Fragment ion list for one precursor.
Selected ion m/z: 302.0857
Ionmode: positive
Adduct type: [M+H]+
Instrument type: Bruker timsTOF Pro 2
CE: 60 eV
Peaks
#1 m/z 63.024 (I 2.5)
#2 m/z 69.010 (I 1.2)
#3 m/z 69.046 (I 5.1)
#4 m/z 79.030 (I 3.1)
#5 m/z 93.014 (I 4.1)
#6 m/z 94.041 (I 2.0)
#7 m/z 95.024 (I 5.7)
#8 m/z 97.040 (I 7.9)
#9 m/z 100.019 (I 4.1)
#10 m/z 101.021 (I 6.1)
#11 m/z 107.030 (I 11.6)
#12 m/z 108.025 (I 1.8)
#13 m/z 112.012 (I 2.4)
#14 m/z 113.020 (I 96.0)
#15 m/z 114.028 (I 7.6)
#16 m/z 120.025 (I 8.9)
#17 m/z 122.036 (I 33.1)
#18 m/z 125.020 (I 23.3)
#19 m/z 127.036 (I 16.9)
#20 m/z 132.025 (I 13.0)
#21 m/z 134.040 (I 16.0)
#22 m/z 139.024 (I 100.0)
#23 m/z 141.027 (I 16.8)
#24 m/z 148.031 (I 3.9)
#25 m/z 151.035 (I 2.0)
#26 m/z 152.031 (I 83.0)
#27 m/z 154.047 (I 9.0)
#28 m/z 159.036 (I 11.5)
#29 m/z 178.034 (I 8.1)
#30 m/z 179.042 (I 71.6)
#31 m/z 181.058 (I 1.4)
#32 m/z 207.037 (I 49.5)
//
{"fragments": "207.037 C10H5F2N2O+; 179.042 C9H5F2N2+; 178.034 C9H4F2N2+; 122.036 C5H4N3O+; 113.020 C6H3F2+", "formula": "C14H9F2N5O", "rdbe": "12", "smiles": "c1cn(-c2c(F)cccc2F)nc1C(=O)Nc1cnccn1"}
